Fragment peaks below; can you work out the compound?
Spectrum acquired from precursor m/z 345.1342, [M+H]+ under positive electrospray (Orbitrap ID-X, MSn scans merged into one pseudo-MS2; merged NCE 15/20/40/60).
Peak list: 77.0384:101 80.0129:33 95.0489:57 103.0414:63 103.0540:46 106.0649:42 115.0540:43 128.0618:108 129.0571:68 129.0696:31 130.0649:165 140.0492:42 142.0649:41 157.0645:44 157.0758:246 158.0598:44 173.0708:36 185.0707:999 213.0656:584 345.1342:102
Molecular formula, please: C20H16N4O2. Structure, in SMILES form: Cc1cccc(-c2noc(Cn3nc(-c4ccccc4)ccc3=O)n2)c1.
